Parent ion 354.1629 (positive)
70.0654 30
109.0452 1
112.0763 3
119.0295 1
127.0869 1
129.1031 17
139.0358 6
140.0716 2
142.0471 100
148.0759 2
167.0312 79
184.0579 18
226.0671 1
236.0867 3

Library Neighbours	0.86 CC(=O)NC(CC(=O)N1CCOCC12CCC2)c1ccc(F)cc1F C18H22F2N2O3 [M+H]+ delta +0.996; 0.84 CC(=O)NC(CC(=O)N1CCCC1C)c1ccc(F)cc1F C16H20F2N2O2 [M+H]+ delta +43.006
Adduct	[M+H]+
Formula	C17H21F2N3O3
Diagnostic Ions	70.0654 = pyrrolinium (proline/pyrrolidine immonium)
Groups	amide; benzene ring; pyrrolidine; aryl fluoride
Smiles	CNC(=O)C1CCCN1C(=O)CC(NC(C)=O)c1c(F)cccc1F
Instrument	Bruker timsTOF Pro 2
Collision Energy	40 eV
Ccs	179.2
